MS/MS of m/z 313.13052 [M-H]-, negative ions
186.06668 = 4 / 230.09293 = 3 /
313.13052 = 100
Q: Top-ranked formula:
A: C16H18N4O3
Q: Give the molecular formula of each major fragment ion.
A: 186.06668 C10H8N3O-
Q: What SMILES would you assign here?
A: CCc1nocc1CN(C)C(=O)c1ccc2[nH]c(=O)n(C)c2c1
Q: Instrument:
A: Orbitrap ID-X
Q: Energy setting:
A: 20% (normalized)
